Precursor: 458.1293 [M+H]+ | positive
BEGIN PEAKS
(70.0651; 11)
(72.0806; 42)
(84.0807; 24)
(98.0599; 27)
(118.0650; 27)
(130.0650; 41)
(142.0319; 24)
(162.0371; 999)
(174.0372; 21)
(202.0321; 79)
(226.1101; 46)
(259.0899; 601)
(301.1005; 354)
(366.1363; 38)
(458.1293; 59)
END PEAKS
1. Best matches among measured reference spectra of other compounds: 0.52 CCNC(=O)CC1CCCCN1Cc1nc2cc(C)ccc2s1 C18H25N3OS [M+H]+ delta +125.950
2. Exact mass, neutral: 457.1227
3. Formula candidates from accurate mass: C23H24ClN3O3S (-1.5 ppm), C25H25Cl2NO3 (+1.9 ppm), C10H23ClF3N9O4S (-3.1 ppm), C14H22F6N3O5P (+4.1 ppm); 149 CHNOPSFCl formulas within 5 ppm
4. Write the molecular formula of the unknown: C23H24ClN3O3S
5. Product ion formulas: 301.1005 C16H17N2O2S+, 259.0899 C14H15N2OS+, 202.0321 C11H8NOS+, 162.0371 C9H8NS+, 72.0806 C4H10N+
6. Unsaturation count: 13
7. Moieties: amide, methoxy, thioether, benzene ring, indole, pyrrolidine, aryl chloride
8. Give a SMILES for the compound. COc1ccc(Cl)cc1NC(=O)CSc1cn(CC(=O)N2CCCC2)c2ccccc12
9. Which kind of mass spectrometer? Orbitrap ID-X
10. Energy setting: stepped or merged NCE 20/30/60
